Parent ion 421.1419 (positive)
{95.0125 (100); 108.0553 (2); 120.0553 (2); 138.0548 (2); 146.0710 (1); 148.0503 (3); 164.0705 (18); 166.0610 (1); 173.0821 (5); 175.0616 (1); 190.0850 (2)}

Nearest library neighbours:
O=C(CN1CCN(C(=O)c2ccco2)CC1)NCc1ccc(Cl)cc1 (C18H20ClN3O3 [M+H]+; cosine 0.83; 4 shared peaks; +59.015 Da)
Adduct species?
[M+H]+
Identify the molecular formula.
C21H17FN6O3
Which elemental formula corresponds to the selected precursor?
C21H18FN6O3+
Annotated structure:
c1ccc(-c2noc(-c3cncnc3N3CCN(C(=O)c4ccco4)CC3)n2)c(F)c1
Which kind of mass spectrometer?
Orbitrap ID-X
Energy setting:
NCE 60%
